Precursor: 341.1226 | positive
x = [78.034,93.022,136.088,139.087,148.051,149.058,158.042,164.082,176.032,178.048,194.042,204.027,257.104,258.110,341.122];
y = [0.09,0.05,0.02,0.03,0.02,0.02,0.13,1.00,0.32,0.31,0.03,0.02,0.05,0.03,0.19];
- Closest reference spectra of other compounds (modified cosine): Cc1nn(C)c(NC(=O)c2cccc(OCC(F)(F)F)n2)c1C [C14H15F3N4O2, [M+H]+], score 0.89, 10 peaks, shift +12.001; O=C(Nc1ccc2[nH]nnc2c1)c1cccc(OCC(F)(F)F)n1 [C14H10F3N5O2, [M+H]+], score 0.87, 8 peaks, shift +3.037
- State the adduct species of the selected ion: [M+H]+
- Which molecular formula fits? C15H15F3N4O2
- What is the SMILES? CN(C)c1cncc(NC(=O)c2cccc(OCC(F)(F)F)n2)c1
- Instrument: Bruker timsTOF Pro 2
- Collision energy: 40 eV
- Collision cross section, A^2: 175.4
